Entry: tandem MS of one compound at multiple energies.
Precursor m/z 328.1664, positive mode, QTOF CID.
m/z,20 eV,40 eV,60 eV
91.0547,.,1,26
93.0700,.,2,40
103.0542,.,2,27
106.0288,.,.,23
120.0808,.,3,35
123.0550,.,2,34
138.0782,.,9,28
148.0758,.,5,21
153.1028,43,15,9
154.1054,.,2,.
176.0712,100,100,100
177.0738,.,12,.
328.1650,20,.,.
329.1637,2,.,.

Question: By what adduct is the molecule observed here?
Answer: [M+H]+
Question: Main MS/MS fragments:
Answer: 176.0712 C10H10NO2+, 153.1028 C8H13N2O+, 148.0758 C9H10NO+, 138.0782 C7H10N2O+, 123.0550 C6H7N2O+, 120.0808 C8H10N+, 106.0288 C6H4NO+
Question: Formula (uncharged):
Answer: C18H21N3O3
Question: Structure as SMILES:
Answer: CCN(C(=O)c1cc2c([nH]c1=O)CCCC2)c1ccc(OC)nc1
Question: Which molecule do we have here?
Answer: N-ethyl-N-(6-methoxypyridin-3-yl)-2-oxo-1,2,5,6,7,8-hexahydroquinoline-3-carboxamide
